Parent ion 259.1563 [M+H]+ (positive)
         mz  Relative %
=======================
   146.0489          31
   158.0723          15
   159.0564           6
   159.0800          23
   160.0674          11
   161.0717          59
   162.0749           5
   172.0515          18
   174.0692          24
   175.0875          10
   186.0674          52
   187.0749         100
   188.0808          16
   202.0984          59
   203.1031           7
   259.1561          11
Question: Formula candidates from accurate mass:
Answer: C11H19FN4O2 (-0.7 ppm), C13H23ClN2O (-3.4 ppm), C14H18N4O (+3.7 ppm), C9H18F4N4 (+8.8 ppm); 11 CHNOPSFCl formulas within 10 ppm
Question: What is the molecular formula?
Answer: C14H18N4O
Question: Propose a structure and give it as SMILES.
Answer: COc1cccc2ncnc(N3CCN(C)CC3)c12
Question: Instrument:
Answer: Bruker timsTOF Pro 2
Question: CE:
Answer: 40 eV
Question: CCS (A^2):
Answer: 156.9
